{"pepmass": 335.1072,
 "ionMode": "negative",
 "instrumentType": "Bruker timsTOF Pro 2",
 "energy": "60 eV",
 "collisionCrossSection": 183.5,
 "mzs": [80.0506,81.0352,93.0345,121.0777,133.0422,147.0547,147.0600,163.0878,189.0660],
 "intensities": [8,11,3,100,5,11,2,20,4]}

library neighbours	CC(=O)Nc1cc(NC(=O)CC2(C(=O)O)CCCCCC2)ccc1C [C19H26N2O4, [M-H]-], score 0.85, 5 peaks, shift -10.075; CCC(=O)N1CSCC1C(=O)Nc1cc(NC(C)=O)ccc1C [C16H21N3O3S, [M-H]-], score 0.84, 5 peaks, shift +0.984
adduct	[M-H]-
formula	C16H20N2O4S
smiles	CC(=O)Nc1cc(NC(=O)CC2(C(=O)O)CCSC2)ccc1C
